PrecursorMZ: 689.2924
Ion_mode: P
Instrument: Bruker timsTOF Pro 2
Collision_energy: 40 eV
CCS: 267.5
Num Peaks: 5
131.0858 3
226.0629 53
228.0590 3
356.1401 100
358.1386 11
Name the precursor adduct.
[2M+Na]+
What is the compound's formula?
C17H23N3O2S
Peak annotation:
356.1401 C17H23N3NaO2S+, 228.0590 C12H10N3S+
Predicted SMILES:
c1c(S(=O)(=O)NC2CCc3cc(C)ccc32)cnn1CC(C)C
